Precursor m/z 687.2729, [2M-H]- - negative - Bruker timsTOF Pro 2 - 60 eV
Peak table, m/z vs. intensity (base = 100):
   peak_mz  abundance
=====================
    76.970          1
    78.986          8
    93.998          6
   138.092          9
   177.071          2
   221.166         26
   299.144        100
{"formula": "C15H24N2O5S", "smiles": "C1C2(CCC2)CC1(C(=O)O)C(=O)NCC1CCN(S(C)(=O)=O)C1"}
